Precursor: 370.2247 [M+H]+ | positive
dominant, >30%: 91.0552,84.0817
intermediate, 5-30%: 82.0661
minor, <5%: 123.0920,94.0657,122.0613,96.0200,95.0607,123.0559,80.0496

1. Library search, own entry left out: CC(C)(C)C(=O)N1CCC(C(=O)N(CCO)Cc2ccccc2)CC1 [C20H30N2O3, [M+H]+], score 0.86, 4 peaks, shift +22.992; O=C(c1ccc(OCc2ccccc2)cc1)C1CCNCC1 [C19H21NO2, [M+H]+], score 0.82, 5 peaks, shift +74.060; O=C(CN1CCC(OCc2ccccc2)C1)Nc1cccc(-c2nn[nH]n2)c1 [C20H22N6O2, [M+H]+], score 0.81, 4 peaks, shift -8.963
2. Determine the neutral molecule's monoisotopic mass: 369.2165
3. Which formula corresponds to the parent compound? C20H27N5O2
4. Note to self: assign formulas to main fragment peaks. 91.0552 C7H7+; 84.0817 C5H10N+; 82.0661 C5H8N+
5. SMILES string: C1CC(n2cc(C(=O)N3CCC(OCc4ccccc4)CC3)nn2)CCN1
6. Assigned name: 4-(benzyloxy)-1-[1-(piperidin-4-yl)-1H-1,2,3-triazole-4-carbonyl]piperidine
7. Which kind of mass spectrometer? Bruker timsTOF Pro 2
8. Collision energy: 60 eV
9. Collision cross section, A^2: 193.4
